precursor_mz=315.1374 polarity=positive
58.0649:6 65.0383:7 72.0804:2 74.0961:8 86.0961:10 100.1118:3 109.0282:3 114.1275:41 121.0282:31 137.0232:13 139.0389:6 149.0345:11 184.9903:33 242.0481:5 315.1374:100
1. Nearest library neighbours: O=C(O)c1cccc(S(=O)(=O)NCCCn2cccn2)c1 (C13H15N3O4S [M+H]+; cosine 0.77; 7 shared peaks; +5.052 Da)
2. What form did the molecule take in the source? [M+H]+
3. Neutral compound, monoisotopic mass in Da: 314.1300
4. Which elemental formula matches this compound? C14H22N2O4S
5. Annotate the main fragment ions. 184.9903 C7H5O4S+, 121.0282 C7H5O2+, 114.1275 C7H16N+, 86.0961 C5H12N+, 74.0961 C4H12N+
6. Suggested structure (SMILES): CCN(CC)C(C)CNS(=O)(=O)c1ccc2c(c1)OCO2
7. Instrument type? Orbitrap ID-X
8. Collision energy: stepped or merged NCE 20/45/60
